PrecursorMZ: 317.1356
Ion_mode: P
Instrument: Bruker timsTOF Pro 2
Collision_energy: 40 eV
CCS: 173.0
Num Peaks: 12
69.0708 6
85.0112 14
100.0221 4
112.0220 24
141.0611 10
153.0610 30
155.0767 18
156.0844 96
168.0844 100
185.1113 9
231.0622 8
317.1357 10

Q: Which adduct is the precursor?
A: [M+H]+
Q: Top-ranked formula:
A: C14H24N2O2S2
Q: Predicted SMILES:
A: CC(C)(C)c1nc(CCNS(=O)(=O)CC2CCC2)cs1
